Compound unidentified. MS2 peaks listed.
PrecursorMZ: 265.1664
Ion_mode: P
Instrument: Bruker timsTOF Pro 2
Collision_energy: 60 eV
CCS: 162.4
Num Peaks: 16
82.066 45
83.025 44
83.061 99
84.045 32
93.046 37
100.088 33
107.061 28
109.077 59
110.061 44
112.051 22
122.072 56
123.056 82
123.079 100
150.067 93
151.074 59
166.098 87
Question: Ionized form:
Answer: [M+H]+
Question: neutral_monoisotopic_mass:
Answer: 264.1586
Question: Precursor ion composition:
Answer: C13H21N4O2+
Question: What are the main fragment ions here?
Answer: 166.098 C8H12N3O+, 150.067 C7H8N3O+, 83.061 C4H7N2+
Question: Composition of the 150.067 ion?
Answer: C7H8N3O+
Question: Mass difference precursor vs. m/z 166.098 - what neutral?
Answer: C5H9NO
Question: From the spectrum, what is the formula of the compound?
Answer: C13H20N4O2
Question: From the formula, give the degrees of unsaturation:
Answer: 6
Question: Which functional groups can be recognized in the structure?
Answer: lactam; methoxy; aniline nitrogen; piperazine; pyrimidine
Question: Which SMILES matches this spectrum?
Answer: CCCC1C(=O)NCCN1c1nc(C)cc(OC)n1
